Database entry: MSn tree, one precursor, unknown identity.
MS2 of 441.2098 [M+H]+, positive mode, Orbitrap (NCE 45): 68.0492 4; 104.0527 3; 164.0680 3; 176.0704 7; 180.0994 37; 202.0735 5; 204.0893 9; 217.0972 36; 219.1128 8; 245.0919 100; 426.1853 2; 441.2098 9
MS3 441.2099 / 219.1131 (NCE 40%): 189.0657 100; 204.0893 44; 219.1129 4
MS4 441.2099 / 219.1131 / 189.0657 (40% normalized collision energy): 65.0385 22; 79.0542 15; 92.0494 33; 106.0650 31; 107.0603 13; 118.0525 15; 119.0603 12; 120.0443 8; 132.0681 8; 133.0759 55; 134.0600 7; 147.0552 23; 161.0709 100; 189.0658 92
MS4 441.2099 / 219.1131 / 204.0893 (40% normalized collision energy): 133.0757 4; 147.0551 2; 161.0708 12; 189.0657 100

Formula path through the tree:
C21H28F3N4O3+, minus C9H13F3N2O gives C12H15N2O2+, minus C2H6 gives C10H9N2O2+
C21H28F3N4O3+, minus C9H13F3N2O gives C12H15N2O2+, minus CH3 gives C11H12N2O2+
FORMULA: C21H27F3N4O3
SMILES: COc1ccc(OC)c(-c2cc(C(=O)NCC3CCN(CC(F)(F)F)CC3)n(C)n2)c1
